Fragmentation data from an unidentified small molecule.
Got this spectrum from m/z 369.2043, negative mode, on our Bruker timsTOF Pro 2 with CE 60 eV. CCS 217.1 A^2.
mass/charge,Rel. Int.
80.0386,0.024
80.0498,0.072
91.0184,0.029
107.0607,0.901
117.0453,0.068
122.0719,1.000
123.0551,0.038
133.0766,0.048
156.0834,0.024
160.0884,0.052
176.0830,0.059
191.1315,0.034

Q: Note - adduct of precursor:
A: [M-H]-
Q: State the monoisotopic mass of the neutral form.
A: 370.2117
Q: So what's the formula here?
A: C19H26N6O2
Q: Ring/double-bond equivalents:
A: 10
Q: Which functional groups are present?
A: amide, aniline nitrogen, piperazine, pyrazole, pyrimidine
Q: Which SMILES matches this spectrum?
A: Cc1cc(N2CCN(C(=O)c3n[nH]c4c3CC(C)OC4C)CC2)nc(C)n1
